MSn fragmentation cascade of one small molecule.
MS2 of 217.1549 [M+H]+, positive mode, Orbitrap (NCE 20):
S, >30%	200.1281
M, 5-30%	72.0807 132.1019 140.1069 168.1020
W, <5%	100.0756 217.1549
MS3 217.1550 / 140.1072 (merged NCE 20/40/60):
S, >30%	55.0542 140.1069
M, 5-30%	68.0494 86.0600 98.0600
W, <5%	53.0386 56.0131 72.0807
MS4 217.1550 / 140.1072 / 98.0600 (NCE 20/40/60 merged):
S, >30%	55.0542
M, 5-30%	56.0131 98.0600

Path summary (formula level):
C10H21N2O3+, minus C2H7NO2 gives C8H14NO+, minus C3H6 gives C5H8NO+
1. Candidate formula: C10H20N2O3
2. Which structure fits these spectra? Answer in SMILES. COC(=O)C(C)(C)CNC(=O)CCCN
